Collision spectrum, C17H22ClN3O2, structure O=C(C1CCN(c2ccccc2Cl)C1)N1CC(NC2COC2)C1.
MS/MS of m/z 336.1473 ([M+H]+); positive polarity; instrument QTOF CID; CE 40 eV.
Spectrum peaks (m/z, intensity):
mz,RelativeIntensity
86.0608,0.03
112.0765,0.04
129.1029,0.02
138.0111,0.16
140.0268,0.05
144.0821,0.02
178.0426,0.13
180.0579,1.00
190.0425,0.04
208.0528,0.10
